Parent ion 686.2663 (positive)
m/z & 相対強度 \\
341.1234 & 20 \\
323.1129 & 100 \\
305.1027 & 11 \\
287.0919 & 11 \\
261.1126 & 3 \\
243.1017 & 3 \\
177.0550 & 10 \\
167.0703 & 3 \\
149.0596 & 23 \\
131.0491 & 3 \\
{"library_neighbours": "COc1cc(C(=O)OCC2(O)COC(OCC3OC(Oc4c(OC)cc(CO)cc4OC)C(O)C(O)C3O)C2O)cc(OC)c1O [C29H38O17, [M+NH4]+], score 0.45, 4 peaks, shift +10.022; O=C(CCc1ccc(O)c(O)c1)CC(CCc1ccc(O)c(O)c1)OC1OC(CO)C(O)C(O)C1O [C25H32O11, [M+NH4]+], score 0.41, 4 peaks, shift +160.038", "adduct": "[M+NH4]+", "neutral_mass": "668.2316", "formula": "C31H40O16", "smiles": "COc1ccc(C=CC(=O)OC2C(C)OC(OC3C=C(CO)C4C(OC5OC(CO)C(O)C(O)C5O)OC=CC34)C(O)C2O)cc1O", "name": "Scropheanoside I", "instrument": "Orbitrap ID-X", "collision_energy": "NCE 15%"}
